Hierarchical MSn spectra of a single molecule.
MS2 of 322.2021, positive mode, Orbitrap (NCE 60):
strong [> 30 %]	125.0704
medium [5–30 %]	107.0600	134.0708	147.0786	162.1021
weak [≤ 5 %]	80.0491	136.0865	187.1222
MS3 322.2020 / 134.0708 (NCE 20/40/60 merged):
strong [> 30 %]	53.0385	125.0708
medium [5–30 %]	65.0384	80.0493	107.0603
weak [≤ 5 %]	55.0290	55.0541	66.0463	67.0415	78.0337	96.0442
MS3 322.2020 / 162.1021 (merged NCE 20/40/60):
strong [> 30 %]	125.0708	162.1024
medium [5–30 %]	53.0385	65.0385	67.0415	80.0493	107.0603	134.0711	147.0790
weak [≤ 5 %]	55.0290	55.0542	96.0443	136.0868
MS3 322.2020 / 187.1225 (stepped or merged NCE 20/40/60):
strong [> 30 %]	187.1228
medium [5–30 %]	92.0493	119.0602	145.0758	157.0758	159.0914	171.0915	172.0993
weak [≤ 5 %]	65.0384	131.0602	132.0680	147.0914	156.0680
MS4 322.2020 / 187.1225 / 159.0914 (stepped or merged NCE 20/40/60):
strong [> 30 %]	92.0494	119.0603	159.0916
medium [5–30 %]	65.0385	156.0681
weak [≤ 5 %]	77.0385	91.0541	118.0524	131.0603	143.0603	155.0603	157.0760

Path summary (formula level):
C19H24N5+, minus C12H16N2 gives C7H8N3+
C19H24N5+, minus C10H12N2 gives C9H12N3+
C19H24N5+, minus C7H9N3 gives C12H15N2+, minus C2H4 gives C10H11N2+
{"adduct": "[M+H]+", "formula": "C19H23N5", "smiles": "c1cccc2nc(C(C)C)n(C3CN(c4ncc(CC)cn4)C3)c12"}
